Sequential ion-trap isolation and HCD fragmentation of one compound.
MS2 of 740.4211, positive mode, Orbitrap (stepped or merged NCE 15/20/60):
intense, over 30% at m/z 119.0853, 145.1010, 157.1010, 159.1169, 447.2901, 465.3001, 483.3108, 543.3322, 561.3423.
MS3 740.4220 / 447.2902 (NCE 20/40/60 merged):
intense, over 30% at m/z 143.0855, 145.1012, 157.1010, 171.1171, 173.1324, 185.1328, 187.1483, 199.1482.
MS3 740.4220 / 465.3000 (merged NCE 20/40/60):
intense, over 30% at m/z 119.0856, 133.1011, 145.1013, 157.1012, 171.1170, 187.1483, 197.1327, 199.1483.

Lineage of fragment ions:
C38H62NO13+, minus C8H23NO10 gives C30H39O3+
C38H62NO13+, minus C8H21NO9 gives C30H41O4+
{"adduct": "[M+NH4]+", "formula": "C38H58O13", "class": "Prenol lipids / Triterpenoids", "smiles": "C12(C)CC(O)C34CCC(COC5OC(CO)C(O)C(O)C5O)(OC3=O)C(C)(O)C4C1=CCC1C3(C)CC(O)C(OC(C)=O)C(C)(C)C3CCC12C"}
